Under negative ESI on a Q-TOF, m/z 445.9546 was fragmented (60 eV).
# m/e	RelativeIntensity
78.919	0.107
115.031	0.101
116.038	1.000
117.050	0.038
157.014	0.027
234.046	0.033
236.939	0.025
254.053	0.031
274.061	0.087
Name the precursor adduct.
[M-H]-
Predicted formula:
C14H9BrF3N5O2S
Suggested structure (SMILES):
O=S(=O)(Nc1ccc(Br)c(C(F)(F)F)c1)c1cccc(-n2cnnn2)c1
